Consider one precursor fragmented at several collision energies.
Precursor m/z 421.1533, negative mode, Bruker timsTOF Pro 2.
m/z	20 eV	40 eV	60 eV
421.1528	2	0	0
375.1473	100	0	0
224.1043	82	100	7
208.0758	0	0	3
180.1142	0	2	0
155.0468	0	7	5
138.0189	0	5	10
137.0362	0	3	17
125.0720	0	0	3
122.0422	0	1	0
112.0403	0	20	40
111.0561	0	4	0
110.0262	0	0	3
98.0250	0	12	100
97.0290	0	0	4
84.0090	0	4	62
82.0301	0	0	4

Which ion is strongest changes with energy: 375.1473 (C18H20FN4O4-) at the low end, 98.0250 (C4H4NO2-) at the high end.
- Adduct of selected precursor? [M+HCOO]-
- Best-fit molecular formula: C18H21FN4O4
- Enter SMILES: O=C(CN1C(=O)CCC1=O)N1CCN(C(=O)NCc2ccc(F)cc2)CC1
